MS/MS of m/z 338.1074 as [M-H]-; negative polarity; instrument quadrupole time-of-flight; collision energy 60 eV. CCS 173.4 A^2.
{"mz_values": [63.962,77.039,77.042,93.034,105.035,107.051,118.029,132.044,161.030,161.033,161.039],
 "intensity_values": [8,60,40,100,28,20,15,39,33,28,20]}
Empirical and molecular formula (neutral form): C16H21NO5S. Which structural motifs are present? carboxylic acid; methoxy; sulfonamide; benzene ring; pyrrolidine. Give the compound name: (2S,3aS,7aS)-1-(2-methoxybenzenesulfonyl)-octahydro-1H-indole-2-carboxylic acid. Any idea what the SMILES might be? c1(OC)ccccc1S(=O)(=O)N1C(C(=O)O)CC2CCCCC21.
